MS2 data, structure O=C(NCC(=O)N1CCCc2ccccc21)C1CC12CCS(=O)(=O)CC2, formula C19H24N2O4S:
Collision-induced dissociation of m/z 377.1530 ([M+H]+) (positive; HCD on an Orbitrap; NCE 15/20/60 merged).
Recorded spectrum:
(134.096,100)(C9H12N+) (93.070,66)(C7H9+) (106.065,21)(C7H8N+) (216.069,18)(C9H14NO3S+) (244.064,15)(C10H14NO4S+) (91.054,9)(C7H7+) (159.047,8)(C7H11O2S+) (377.153,4)(C19H25N2O4S+)
(95.049,4)(C6H7O+) (205.053,3)
